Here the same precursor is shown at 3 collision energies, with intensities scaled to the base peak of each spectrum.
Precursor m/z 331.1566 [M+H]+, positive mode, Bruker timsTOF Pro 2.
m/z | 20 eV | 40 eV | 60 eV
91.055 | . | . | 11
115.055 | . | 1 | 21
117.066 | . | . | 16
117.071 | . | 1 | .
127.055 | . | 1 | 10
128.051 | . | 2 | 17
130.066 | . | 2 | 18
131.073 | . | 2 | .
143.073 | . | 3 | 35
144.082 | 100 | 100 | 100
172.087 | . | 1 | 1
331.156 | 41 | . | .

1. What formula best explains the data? C20H18N4O
2. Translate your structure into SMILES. Cc1cc2ccccc2n1CC(=O)Nc1ccc(-c2cc[nH]n2)cc1
